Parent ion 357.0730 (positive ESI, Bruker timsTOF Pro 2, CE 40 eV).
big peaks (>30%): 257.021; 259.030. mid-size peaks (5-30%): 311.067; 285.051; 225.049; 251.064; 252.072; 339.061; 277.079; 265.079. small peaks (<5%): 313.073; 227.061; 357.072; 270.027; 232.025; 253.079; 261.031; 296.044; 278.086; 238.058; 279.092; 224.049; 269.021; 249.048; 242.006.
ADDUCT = [M+H]+
NEUTRAL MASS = 356.0653
CANDIDATE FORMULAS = C18H16N2O2S2 (+1.1 ppm), C10H21Cl2F2N2O3P (+6.3 ppm), C14H22ClFO3S2 (-7.2 ppm); 145 CHNOPSFCl formulas within 10 ppm
FORMULA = C18H16N2O2S2
PRECURSOR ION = C18H17N2O2S2+
GROUPS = lactone, thioether, benzene ring, thiophene, pyrimidine
NAME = 5-methyl-3-{[5-(4-methylphenyl)thieno[2,3-d]pyrimidin-4-yl]sulfanyl}oxolan-2-one
SMILES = Cc1ccc(-c2csc3ncnc(SC4CC(C)OC4=O)c23)cc1
